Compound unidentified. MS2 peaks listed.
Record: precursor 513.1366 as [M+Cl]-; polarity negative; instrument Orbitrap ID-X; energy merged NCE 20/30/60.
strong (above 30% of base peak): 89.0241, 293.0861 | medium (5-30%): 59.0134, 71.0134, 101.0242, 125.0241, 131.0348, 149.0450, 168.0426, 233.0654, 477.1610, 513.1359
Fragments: 477.1610 C20H29O13-; 293.0861 C11H17O9-; 233.0654 C9H13O7-; 149.0450 C5H9O5-; 125.0241 C6H5O3-; 89.0241 C3H5O3-; 71.0134 C3H3O2-; 59.0134 C2H3O2-
Formula: C20H30O13
Class: Organic oxygen compounds > Organooxygen compounds > Carbohydrates and carbohydrate conjugates
Smiles: COc1cc(OC2OC(COC3OCC(O)C(O)C3O)C(O)C(O)C2O)cc(OC)c1OC
